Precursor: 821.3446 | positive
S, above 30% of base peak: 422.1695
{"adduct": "[2M+Na]+", "formula": "C21H25N3O5", "precursor_ion": "C42H50N6NaO10+", "instrument": "Bruker timsTOF Pro 2", "collision_energy": "stepped 20/40/60 eV", "ccs": "287.4"}
